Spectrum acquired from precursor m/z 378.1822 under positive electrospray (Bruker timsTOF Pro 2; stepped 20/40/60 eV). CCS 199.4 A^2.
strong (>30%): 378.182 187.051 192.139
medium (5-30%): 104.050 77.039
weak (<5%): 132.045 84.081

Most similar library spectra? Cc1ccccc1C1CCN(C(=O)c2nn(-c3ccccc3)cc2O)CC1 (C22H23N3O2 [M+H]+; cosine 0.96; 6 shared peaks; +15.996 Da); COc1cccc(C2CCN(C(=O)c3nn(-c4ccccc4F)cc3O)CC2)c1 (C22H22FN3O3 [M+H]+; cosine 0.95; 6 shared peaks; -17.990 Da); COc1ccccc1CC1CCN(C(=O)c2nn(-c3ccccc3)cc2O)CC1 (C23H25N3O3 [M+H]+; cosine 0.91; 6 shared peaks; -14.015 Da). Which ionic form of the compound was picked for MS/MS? [M+H]+. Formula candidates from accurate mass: C11H26ClF2N7O3 (-1.2 ppm), C22H23N3O3 (+2.6 ppm), C16H25F2N3O5 (-3.5 ppm), C17H21F2N7O (-7.0 ppm), C11H29ClFN7O2S (-7.1 ppm); 70 CHNOPSFCl formulas within 10 ppm. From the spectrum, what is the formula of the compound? C22H23N3O3. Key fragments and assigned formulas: 192.139 C12H18NO+; 187.051 C10H7N2O2+; 77.039 C6H5+. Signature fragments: 84.081 = tetrahydropyridinium (piperidine type), 77.039 = phenyl. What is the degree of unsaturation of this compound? 13. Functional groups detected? amide, methoxy, benzene ring, piperidine, pyrazole. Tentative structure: COc1cccc(C2CCN(C(=O)c3nn(-c4ccccc4)cc3O)CC2)c1.
